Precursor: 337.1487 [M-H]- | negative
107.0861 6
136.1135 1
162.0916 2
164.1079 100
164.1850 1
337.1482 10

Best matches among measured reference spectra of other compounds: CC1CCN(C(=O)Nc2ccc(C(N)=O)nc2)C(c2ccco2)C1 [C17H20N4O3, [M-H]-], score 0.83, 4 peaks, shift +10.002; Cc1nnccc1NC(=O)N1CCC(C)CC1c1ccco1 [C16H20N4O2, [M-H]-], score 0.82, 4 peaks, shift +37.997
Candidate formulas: C17H24FN2O2P (+0.1 ppm), C16H20F2N4O2 (+1.6 ppm), C11H21ClF2N8 (+4.1 ppm), C11H23FN6O3S (+6.9 ppm); 47 CHNOPSFCl formulas within 10 ppm
Anyone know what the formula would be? C16H20F2N4O2
Degrees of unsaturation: 8
Q: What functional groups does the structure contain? urea; furan; pyrazole
Predicted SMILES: O=C(Nc1cnn(CC(F)F)c1)N1CCCCCC1c1ccco1
Title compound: N-[1-(2,2-difluoroethyl)-1H-pyrazol-4-yl]-2-(furan-2-yl)azepane-1-carboxamide
Which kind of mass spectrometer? Bruker timsTOF Pro 2
Which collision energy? 20/40/60 eV combined
CCS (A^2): 184.0
